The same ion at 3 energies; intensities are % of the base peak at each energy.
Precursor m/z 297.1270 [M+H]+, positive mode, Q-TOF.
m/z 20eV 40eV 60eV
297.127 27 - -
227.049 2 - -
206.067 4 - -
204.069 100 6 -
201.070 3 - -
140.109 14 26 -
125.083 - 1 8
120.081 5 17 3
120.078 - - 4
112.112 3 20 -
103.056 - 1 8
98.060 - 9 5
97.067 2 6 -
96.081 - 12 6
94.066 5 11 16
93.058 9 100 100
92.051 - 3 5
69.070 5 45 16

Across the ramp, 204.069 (C8H14NO3S+) is the base peak at the low end and 93.058 (C6H7N+) at the high end.
Determine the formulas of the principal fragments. 204.069 C8H14NO3S+; 140.109 C8H14NO+; 120.081 C8H10N+; 112.112 C7H14N+; 96.081 C6H10N+; 94.066 C6H8N+; 93.058 C6H7N+; 69.070 C5H9+. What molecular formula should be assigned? C14H20N2O3S. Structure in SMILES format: CC(C(=O)NCCS(=O)(=O)Nc1ccccc1)C1CC1. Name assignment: 2-cyclopropyl-N-[2-(phenylsulfamoyl)ethyl]propanamide.
